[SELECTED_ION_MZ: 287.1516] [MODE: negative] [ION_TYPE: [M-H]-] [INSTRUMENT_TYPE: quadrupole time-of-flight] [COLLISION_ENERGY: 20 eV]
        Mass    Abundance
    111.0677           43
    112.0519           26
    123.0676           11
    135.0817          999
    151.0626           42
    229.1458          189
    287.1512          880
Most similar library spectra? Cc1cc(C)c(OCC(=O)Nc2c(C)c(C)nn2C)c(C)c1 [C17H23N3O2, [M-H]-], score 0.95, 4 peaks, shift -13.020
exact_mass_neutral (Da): 288.1586
Formula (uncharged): C15H20N4O2
Q: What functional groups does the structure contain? amide, benzene ring
Any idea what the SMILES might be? Cc1cc(C)c(OCC(=O)Nc2nc(C)nn2C)c(C)c1
